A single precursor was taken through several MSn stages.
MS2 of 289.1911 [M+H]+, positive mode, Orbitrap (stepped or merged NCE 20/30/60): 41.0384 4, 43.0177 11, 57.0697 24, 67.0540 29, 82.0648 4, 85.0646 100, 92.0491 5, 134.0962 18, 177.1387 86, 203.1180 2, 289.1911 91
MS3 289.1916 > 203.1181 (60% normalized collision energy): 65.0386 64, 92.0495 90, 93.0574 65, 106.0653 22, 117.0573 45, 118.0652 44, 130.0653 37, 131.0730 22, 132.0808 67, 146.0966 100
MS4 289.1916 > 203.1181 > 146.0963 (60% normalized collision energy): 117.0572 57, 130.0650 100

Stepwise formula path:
C17H25N2O2+ -(C5H10O)-> C12H15N2O+ -(C2H3NO)-> C10H12N+
Question: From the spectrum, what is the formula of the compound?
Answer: C17H24N2O2
Question: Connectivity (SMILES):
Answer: O=C(C1CCCCO1)N1CCC(Cc2cccnc2)CC1
